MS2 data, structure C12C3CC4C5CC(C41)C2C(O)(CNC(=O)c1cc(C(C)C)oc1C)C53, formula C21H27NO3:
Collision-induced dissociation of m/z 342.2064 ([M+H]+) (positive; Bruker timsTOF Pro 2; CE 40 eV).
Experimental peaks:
91.055 (5, C7H7+), 129.071 (5, C10H9+), 142.079 (3, C11H10+), 151.076 (100, C9H11O2+), 157.102 (18, C12H13+), 168.103 (6, C9H14NO2+), 324.196 (6, C21H26NO2+)
Ion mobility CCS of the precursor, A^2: 188.6
